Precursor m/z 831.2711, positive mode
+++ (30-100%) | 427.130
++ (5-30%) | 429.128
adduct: [2M+Na]+
formula: C20H24N2O5S
fragments: 427.130 C20H24N2NaO5S+
instrument: Bruker timsTOF Pro 2
collision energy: stepped 20/40/60 eV
ccs: 283.1
